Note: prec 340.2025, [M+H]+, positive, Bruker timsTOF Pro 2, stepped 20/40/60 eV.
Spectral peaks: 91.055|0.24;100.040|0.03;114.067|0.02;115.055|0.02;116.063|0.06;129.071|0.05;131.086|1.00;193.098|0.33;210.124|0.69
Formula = C20H25N3O2
Smiles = O=C(CCc1nnc(C2CCCC2)o1)NC1CCCc2ccccc21
